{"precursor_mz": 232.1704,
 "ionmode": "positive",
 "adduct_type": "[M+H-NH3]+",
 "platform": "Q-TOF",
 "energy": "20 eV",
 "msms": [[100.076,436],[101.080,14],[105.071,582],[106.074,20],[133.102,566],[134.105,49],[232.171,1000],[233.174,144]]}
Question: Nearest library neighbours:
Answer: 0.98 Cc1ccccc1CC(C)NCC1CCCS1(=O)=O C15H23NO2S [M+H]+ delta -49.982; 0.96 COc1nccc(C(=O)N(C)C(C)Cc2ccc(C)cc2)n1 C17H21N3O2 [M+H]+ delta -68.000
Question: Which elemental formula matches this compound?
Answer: C15H24N2O
Question: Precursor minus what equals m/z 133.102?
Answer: C5H9NO
Question: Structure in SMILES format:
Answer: O=C(CCCN)N(C)C(C)Cc1ccc(C)cc1
